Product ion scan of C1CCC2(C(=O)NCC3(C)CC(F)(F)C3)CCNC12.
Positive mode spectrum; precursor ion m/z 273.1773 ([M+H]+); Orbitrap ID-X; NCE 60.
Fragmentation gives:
110.097 999 C7H12N+
82.065 130 C5H8N+
81.070 82 C6H9+
67.054 39 C5H7+
69.070 37 C5H9+
93.070 36 C7H9+
95.086 20 C7H11+
